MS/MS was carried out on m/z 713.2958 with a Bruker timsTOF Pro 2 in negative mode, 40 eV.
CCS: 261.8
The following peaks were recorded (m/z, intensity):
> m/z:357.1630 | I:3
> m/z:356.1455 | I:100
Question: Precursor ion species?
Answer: [2M-H]-
Question: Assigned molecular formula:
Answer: C19H23N3O2S
